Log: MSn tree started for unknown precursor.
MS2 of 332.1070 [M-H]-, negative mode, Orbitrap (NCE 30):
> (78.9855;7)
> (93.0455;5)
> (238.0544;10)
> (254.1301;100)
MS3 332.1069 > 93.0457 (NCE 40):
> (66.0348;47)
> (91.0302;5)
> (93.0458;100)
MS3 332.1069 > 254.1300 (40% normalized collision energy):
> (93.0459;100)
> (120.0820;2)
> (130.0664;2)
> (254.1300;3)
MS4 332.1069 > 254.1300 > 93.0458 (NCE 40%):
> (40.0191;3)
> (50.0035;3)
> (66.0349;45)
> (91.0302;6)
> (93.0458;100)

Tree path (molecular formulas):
C16H18N3O3S- -(C11H13NO3S)-> C5H5N2-
C16H18N3O3S- -(CH2O2S)-> C15H16N3O- -(C10H11NO)-> C5H5N2-
Q: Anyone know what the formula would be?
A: C16H19N3O3S
Q: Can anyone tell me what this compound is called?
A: 2-[2,5-dimethyl(methylsulfonyl)anilino]-N-(3-pyridinyl)acetamide
Q: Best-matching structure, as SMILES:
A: c1cc(C)cc(N(CC(=O)Nc2cccnc2)S(C)(=O)=O)c1C
